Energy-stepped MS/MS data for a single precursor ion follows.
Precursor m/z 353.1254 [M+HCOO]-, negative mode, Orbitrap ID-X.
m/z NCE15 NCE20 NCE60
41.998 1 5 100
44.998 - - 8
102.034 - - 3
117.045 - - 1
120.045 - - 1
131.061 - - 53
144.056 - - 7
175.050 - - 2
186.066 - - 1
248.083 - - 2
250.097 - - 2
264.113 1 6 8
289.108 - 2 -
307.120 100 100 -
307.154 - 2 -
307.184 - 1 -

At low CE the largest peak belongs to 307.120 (C17H15N4O2-); by high CE, 41.998 (CNO-) is largest.
FRAGMENTS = 307.120 C17H15N4O2-, 131.061 C8H7N2-, 41.998 CNO-
FORMULA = C17H16N4O2
SMILES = NC(=O)Cn1c(CNC(=O)c2ccccc2)nc2ccccc21
